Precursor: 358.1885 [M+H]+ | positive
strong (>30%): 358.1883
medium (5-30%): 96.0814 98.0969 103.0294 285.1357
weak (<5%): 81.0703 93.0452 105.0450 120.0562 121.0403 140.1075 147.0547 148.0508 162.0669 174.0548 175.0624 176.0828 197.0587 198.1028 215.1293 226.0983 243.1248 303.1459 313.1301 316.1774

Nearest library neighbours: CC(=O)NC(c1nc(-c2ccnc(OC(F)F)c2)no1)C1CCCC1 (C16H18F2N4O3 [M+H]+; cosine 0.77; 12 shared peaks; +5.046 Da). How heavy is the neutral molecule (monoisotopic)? 357.1801. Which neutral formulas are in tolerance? C18H23N5O3 (+3.2 ppm), C16H20FN9 (-3.8 ppm), C15H27N5O3S (-6.3 ppm), C13H21F2N9O (-7.0 ppm), C15H29F2NO4S (+7.5 ppm); 44 CHNOPSFCl formulas within 10 ppm. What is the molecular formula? C18H23N5O3. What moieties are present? amide, pyridine. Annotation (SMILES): CC(=O)NC(c1nc(-c2ccc(C(=O)N(C)C)nc2)no1)C1CCCC1. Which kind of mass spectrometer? Bruker timsTOF Pro 2. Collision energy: 20/40/60 eV combined. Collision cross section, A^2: 196.5.
